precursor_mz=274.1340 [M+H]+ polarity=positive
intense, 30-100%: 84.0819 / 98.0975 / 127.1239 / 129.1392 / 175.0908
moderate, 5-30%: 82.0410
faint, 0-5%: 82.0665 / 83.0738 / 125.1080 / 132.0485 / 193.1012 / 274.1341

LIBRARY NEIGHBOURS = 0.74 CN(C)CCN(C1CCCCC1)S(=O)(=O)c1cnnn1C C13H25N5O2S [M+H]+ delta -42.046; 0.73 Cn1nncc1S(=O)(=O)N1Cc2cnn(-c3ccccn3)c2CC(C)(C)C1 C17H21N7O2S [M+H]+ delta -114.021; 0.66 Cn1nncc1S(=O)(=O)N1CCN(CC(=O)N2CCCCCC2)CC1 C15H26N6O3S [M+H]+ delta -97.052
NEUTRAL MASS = 273.1259
FORMULA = C10H19N5O2S
DIAGNOSTIC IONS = 84.0819 = tetrahydropyridinium (piperidine type)
RDBE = 4
SMILES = CN(C)C1CCCN(S(=O)(=O)c2cnnn2C)C1
NAME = N,N-dimethyl-1-[(1-methyl-1H-1,2,3-triazol-5-yl)sulfonyl]piperidin-3-amine
INSTRUMENT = Bruker timsTOF Pro 2
COLLISION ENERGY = stepped 20/40/60 eV
CCS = 158.4
